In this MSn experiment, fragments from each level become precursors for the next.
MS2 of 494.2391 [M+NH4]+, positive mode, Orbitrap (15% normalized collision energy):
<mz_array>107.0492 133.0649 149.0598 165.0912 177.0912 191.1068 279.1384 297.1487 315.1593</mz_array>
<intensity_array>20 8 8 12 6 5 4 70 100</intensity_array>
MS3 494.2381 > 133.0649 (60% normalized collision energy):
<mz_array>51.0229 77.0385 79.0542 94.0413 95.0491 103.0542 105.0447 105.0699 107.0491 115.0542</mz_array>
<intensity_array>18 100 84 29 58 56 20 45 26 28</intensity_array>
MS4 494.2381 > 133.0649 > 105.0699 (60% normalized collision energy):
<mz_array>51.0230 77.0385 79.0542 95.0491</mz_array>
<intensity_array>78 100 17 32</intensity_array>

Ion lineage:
C25H36NO9+ -(C16H27NO8)-> C9H9O+ -(CO)-> C8H9+
Question: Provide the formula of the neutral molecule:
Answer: C25H32O9
Question: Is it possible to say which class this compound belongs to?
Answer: Phenylpropanoids and polyketides > Diarylheptanoids > Linear diarylheptanoids
Question: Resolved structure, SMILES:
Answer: O=C(CCc1ccc(O)cc1)CC(CCc1ccc(O)cc1)OC1OC(CO)C(O)C(O)C1O
Question: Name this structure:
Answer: 1,7-bis(4-hydroxyphenyl)-5-[(2R,3R,4S,5S,6R)-3,4,5-trihydroxy-6-(hydroxymethyl)oxan-2-yl]oxyheptan-3-one
Question: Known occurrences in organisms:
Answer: Betula platyphylla, Betula pendula and others
